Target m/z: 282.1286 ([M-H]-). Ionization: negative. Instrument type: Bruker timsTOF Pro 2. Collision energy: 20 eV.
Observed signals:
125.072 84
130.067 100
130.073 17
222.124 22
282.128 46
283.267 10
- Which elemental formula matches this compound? C13H21N3O2S
- Identify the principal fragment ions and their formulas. 222.124 C11H16N3O2-, 125.072 C6H9N2O-
- Structure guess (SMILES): CC(C)c1cc(NC(=O)N2CCSC(C)(C)C2)no1
- What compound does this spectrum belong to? 2,2-dimethyl-N-[5-(propan-2-yl)-1,2-oxazol-3-yl]thiomorpholine-4-carboxamide
